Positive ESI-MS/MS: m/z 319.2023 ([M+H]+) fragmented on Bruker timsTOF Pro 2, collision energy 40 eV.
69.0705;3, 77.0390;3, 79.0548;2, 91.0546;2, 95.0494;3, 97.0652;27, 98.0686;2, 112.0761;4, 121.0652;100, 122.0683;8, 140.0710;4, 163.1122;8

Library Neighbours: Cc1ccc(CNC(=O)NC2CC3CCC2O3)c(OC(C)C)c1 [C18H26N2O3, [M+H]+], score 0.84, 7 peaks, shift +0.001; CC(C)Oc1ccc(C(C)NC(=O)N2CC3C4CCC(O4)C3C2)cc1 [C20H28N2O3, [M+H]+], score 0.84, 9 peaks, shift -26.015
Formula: C18H26N2O3
Precursor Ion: C18H27N2O3+
Fragments: 163.1122 C11H15O+, 140.0710 C7H10NO2+, 121.0652 C8H9O+, 112.0761 C6H10NO+, 97.0652 C6H9O+, 95.0494 C6H7O+, 69.0705 C5H9+
Diagnostic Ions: 77.0390 = phenyl
Smiles: CCCOc1ccc(CNC(=O)N2CCC23CCOC3)c(C)c1
Name: N-[(2-methyl-4-propoxyphenyl)methyl]-6-oxa-1-azaspiro[3.4]octane-1-carboxamide
